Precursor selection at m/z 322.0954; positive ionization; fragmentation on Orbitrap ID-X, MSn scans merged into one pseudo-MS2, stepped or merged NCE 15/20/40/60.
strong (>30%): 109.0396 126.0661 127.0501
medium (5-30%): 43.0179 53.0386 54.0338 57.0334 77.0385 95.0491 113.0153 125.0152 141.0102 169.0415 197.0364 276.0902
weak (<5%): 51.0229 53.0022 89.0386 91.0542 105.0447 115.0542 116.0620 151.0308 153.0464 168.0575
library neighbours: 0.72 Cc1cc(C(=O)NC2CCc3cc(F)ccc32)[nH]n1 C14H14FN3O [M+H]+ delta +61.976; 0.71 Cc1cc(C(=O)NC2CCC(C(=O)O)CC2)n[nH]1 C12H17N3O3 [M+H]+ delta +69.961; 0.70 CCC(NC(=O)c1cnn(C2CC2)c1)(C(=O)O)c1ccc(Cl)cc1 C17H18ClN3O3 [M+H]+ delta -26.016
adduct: [M+H]+
candidate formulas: C15H16ClN3O3 (+0.3 ppm), C12H20Cl2F3NO (+2.2 ppm), C11H17F2N5S2 (-3.8 ppm); 31 CHNOPSFCl formulas within 5 ppm
formula: C15H16ClN3O3
smiles: c1cc(Cl)ccc1C(CC)(NC(=O)c1cc(C)[nH]n1)C(=O)O
